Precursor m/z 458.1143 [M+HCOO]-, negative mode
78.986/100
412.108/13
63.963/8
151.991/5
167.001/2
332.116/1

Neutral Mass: 413.1176
Formula: C18H24ClN3O4S
Fragments: 412.108 C18H23ClN3O4S-, 151.991 C7H3ClNO-, 78.986 CH3O2S-, 63.963 O2S-
Groups: amide, sulfone, benzene ring, piperidine, aryl chloride
Smiles: CC(C)(CNC(=O)C1CCN(c2noc3ccc(Cl)cc23)CC1)S(C)(=O)=O
Instrument: Bruker timsTOF Pro 2
Collision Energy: 40 eV
Ccs: 211.9
